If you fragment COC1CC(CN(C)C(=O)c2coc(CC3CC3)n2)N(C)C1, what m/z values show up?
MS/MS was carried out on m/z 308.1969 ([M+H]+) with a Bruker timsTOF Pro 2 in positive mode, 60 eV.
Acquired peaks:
96.0811 100 C6H10N+
94.0654 72 C6H8N+
82.0658 60 C5H8N+
80.0503 50 C5H6N+
81.0577 46 C5H7N+
128.1072 35 C7H14NO+
150.0555 22 C8H8NO2+
84.0814 17 C5H10N+
68.0506 12 C4H6N+
79.0552 12 C6H7+
77.0392 12 C6H5+
100.0759 10 C5H10NO+
67.0551 8 C5H7+
113.0839 6 C6H11NO+
85.0656 6 C5H9O+
